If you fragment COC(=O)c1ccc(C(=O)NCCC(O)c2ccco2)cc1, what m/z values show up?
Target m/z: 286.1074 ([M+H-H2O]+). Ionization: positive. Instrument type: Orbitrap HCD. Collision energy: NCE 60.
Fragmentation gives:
big peaks (over 30%): m/z 79.0538 [C6H7+], 107.0487 [C7H7O+]
mid-size peaks (5 to 30%): m/z 95.0488 [C6H7O+], 163.0385 [C9H7O3+], 135.0437 [C8H7O2+], 77.0382 [C6H5+]
small peaks (up to 5%): m/z 53.0383 [C4H5+]
